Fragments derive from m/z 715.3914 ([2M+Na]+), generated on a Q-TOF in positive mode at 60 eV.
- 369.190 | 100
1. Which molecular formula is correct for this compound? C18H26N4O3
2. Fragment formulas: 369.190 C18H26N4NaO3+
